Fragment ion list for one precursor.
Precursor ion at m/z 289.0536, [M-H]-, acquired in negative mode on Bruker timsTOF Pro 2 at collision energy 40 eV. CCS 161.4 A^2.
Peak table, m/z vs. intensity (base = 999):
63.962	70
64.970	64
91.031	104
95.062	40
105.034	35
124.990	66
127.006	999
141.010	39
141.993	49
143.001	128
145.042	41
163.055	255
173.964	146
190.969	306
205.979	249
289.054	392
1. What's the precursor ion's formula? C10H14ClN4O2S-
2. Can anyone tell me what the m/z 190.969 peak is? C5H4ClN2O2S-
3. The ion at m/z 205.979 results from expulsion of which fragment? C5H9N
4. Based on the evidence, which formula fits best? C10H15ClN4O2S
5. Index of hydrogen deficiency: 5
6. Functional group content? secondary amine; aniline nitrogen; sulfonamide; pyridine; piperidine; aryl chloride
7. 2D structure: Clc1cnc(N)c(S(=O)(=O)NC2CCCNC2)c1
